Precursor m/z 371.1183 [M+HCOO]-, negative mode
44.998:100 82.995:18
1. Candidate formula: C17H18N4OS
2. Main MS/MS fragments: 82.995 C4H3S-
3. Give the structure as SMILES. N#Cc1cccnc1N1CCC(CNC(=O)c2cccs2)CC1
4. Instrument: Orbitrap ID-X
5. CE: NCE 60%
